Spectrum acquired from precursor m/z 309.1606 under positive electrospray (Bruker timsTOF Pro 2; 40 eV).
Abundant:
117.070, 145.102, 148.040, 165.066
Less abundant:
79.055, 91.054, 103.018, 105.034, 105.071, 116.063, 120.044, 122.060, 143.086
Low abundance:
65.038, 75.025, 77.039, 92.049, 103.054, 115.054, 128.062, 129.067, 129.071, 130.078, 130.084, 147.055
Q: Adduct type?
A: [M+H]+
Q: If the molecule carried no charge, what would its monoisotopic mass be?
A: 308.1525
Q: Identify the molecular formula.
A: C19H20N2O2
Q: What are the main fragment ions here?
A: 165.066 C8H9N2O2+; 148.040 C8H6NO2+; 145.102 C11H13+; 122.060 C7H8NO+; 117.070 C9H9+
Q: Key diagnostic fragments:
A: 105.034 = benzoyl
Q: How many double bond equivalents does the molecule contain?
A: 11
Q: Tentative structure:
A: CC1(NC(=O)c2ccc(C(N)=O)cc2)CCc2ccccc2C1
